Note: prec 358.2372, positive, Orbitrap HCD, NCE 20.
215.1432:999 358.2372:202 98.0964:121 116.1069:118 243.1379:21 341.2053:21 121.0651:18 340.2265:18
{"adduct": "[M+H]+", "candidate_formulas": "C22H31NO3 (-1.3 ppm), C13H33FN5O3P (-1.6 ppm), C15H31N7OS (-3.2 ppm); 12 CHNOPSFCl formulas within 5 ppm", "formula": "C22H31NO3", "fragments": "215.1432 C15H19O+; 116.1069 C6H14NO+; 98.0964 C6H12N+", "smiles": "COc1cccc(CC2(C(=O)NC3CCCCC3O)CC3CCC2C3)c1"}
